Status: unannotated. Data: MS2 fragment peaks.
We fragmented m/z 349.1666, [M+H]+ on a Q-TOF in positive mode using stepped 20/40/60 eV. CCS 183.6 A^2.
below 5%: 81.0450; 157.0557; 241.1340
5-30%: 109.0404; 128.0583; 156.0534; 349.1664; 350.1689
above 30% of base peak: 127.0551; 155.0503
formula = C20H20N4O2
smiles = Cc1nc(C(=O)N2CCN(C(=O)c3cccc4ccccc34)CC2)c[nH]1
